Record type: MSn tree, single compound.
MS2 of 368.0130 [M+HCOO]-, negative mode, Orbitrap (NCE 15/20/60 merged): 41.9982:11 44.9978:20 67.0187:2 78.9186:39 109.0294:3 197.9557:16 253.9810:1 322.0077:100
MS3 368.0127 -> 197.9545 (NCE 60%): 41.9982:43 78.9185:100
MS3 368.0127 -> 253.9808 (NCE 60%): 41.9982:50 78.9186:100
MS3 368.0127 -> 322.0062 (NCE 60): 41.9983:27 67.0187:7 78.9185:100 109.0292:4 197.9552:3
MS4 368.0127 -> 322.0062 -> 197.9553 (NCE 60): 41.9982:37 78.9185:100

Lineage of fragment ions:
C15H15BrNO5- -(C8H10O4)-> C7H5BrNO-
C15H15BrNO5- -(C5H6O3)-> C10H9BrNO2-
C15H15BrNO5- -(CH2O2)-> C14H13BrNO3- -(C7H8O2)-> C7H5BrNO-
{"formula": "C14H14BrNO3", "smiles": "O=C(NCCC(O)c1ccoc1)c1cccc(Br)c1"}
